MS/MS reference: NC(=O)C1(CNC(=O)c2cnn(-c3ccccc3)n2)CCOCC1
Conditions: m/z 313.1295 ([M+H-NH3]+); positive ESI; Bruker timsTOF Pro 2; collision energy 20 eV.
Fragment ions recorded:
[
* 97.0652,100 "C6H9O+"
* 255.1243,98 "C14H15N4O+"
* 285.1348,89 "C15H17N4O2+"
* 172.0510,49 "C9H6N3O+"
* 189.0776,27 "C9H9N4O+"
* 267.1238,26 "C15H15N4O+"
* 313.1291,21 "C16H17N4O3+"
* 201.0781,13 "C10H9N4O+"
]
